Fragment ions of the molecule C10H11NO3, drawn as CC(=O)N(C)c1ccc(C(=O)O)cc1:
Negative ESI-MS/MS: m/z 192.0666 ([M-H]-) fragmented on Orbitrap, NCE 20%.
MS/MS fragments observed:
Dominant: 41.003 [C2HO-], 106.066 [C7H8N-], 148.076 [C9H10NO-], 192.066 [C10H10NO3-]
Minor: 59.013
